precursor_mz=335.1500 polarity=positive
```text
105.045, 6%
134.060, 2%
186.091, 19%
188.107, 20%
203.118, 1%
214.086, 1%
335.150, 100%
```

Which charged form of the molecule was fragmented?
[M+H]+
Determine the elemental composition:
C19H18N4O2
Give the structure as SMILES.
CC(C)C(c1nc(-c2cccnc2)no1)N1Cc2ccccc2C1=O
Instrument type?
Orbitrap ID-X
Which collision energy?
20% (normalized)
